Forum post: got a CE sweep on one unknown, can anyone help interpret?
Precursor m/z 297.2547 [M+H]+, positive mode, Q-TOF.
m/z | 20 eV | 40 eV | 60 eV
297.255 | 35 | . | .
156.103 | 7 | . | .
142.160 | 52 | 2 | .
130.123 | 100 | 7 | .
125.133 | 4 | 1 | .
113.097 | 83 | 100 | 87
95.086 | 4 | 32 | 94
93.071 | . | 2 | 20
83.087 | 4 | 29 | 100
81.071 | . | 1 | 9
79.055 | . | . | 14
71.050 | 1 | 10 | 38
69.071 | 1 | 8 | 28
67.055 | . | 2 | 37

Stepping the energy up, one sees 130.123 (C7H16NO+) lose its lead to 83.087 (C6H11+).
Question: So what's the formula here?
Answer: C17H32N2O2
Question: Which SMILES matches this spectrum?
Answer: C1C(C)CC(C)CC1CNC(=O)NCC1CCOCC1C
